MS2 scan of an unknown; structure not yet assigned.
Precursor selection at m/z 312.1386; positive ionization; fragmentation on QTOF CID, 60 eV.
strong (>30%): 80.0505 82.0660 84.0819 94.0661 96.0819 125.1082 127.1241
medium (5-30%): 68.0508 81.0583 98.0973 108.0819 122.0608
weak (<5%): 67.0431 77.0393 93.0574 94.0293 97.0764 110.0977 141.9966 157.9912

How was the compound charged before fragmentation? [M+H]+
Q: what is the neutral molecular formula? C14H21N3O3S
Name: 3-{[(3aR,6aS)-5-methyl-octahydropyrrolo[3,4-c]pyrrol-2-yl]sulfonyl}-4-ethoxypyridine
Suggested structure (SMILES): CCOc1ccncc1S(=O)(=O)N1CC2CN(C)CC2C1
